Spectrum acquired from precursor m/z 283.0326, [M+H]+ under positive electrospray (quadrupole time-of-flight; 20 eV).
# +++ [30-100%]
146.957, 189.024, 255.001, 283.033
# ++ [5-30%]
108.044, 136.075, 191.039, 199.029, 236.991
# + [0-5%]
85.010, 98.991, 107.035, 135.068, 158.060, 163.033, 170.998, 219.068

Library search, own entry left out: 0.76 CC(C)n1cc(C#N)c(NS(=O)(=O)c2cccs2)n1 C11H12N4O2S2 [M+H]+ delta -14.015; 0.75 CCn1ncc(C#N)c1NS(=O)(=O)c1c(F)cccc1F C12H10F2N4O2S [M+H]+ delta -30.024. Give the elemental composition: C10H10N4O2S2. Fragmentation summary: 255.001 C8H7N4O2S2+, 199.029 C6H7N4O2S+, 146.957 C4H3O2S2+. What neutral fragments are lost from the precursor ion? C2H4 (ethylene) to 255.001. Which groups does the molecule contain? nitrile, sulfonamide, thiophene, pyrazole. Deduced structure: CCn1ncc(C#N)c1NS(=O)(=O)c1cccs1.
